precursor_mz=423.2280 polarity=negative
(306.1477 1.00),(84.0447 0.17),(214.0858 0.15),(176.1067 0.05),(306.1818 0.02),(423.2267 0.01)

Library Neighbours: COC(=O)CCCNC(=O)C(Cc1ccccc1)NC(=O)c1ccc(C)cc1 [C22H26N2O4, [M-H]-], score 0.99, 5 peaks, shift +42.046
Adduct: [M-H]-
Formula: C25H32N2O4
Rdbe: 11
Smiles: COC(=O)CCCNC(=O)C(Cc1ccccc1)NC(=O)c1ccc(C(C)(C)C)cc1
Instrument: Orbitrap ID-X
Collision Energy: NCE 20%
